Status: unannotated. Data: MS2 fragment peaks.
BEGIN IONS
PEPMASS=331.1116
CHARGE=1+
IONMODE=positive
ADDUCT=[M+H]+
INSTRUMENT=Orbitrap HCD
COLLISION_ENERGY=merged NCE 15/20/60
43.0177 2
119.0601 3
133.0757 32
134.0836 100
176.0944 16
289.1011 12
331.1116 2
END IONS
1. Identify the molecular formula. C17H18N2O3S
2. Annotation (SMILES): CC(=O)N1CCN(S(=O)(=O)c2ccc(C)cc2)c2ccccc21
